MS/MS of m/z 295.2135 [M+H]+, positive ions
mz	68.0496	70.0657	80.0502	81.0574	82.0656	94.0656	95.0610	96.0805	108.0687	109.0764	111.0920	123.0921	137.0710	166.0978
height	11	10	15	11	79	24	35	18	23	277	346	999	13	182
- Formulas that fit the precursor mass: C8H26N10S (-0.1 ppm), C15H26N4O2 (+2.2 ppm), C13H31N2O3P (-3.4 ppm), C14H30O6 (+6.7 ppm), C8H23FN10O (+7.4 ppm); 9 CHNOPSFCl formulas within 10 ppm
- Determine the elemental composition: C15H26N4O2
- Assign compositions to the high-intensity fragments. 166.0978 C8H12N3O+, 123.0921 C7H11N2+, 111.0920 C6H11N2+, 109.0764 C6H9N2+, 95.0610 C5H7N2+, 82.0656 C5H8N+
- Any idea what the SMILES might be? C(=O)(NCc1c(C)nn(C)c1C)N1CCOC(CCC)C1
- MS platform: Bruker timsTOF Pro 2
- Energy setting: 60 eV
- CCS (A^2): 179.8
